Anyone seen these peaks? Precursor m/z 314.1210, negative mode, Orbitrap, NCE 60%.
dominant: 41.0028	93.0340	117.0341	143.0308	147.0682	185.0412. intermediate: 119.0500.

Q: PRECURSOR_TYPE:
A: [M-H]-
Q: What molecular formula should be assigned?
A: C15H19F2NO4
Q: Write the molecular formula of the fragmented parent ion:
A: C15H18F2NO4-
Q: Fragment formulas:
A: 119.0500 C8H7O-, 117.0341 C8H5O-, 93.0340 C6H5O-, 41.0028 C2HO-
Q: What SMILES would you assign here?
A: C1C(c2ccc(OC(F)F)cc2)OCCN1CCCC(=O)O
